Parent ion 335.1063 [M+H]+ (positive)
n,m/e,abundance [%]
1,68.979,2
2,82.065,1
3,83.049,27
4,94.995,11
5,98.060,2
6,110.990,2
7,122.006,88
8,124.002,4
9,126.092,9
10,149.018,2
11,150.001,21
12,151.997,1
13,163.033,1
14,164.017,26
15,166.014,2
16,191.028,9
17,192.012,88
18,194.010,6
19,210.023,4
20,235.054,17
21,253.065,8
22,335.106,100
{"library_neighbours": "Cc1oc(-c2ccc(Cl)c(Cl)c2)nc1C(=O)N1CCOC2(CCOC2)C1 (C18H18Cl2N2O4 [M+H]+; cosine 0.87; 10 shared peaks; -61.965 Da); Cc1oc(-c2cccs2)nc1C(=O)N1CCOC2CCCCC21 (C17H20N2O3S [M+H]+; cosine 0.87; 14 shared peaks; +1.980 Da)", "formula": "C16H18N2O4S", "smiles": "Cc1oc(-c2cccs2)nc1C(=O)N1CCOCC12CCOC2", "instrument": "Bruker timsTOF Pro 2", "collision_energy": "20/40/60 eV combined", "ccs": "175.7"}
